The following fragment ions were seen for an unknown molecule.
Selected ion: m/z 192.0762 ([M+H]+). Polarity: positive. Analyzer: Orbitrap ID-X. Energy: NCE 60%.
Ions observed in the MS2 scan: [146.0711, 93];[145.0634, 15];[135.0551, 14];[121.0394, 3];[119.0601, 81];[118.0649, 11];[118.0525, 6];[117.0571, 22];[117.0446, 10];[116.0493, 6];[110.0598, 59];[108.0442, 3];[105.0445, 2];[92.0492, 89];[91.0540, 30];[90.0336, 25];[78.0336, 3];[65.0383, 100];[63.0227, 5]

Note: [M+H]+ assumed; M = 192.0762 - 1.0073 = 191.0689 Da.
There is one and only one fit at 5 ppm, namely C9H9N3O2 (error -2.9 ppm, RDBE 7).
My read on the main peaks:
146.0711 C8H8N3+, loss of formic acid (or H2O + CO) (CH2O2)
145.0634 C8H7N3+, loss of CH3O2
117.0446 C7H5N2+, loss of C2H5NO2
Bond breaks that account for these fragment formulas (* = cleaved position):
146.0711 *Cn1ncc2cc(C)cnc21
145.0634 *Cn1ncc2cc(C)cnc21
Annotation: OC(=O)Cn1ncc2cc(C)cnc21, C9H9N3O2
